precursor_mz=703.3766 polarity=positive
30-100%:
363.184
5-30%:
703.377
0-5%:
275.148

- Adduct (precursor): [2M+Na]+
- Formula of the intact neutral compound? C16H28N4O2S
- Ion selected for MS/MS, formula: C32H56N8NaO4S2+
- Output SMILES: CCC(O)CSc1nnc(N2CCCCC2)n1CC1CCCO1
- Which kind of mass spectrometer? Bruker timsTOF Pro 2
- Collision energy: stepped 20/40/60 eV
- Collision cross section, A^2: 265.7
